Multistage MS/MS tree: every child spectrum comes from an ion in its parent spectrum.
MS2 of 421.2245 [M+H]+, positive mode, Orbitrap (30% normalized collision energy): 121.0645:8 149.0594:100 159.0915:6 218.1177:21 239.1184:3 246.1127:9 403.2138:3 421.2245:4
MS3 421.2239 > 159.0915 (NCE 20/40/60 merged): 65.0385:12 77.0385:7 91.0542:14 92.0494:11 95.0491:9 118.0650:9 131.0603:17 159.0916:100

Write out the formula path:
C24H29N4O3+ -(C14H18N2O3)-> C10H11N2+
{"formula": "C24H28N4O3", "smiles": "CCOc1ccccc1C(=O)N1CCCC1C(=O)NCc1nc2ccccc2n1CC"}
